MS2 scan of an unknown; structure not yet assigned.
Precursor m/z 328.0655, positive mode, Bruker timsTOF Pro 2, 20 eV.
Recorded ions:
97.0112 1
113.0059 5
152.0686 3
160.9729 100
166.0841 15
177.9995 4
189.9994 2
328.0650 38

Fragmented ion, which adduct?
[M+H]+
Molecular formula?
C12H16F3NO2S2
Elucidated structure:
Cc1csc(S(=O)(=O)N2CC(C(F)(F)F)CCC2C)c1
Annotated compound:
2-methyl-1-[(4-methylthiophen-2-yl)sulfonyl]-5-(trifluoromethyl)piperidine
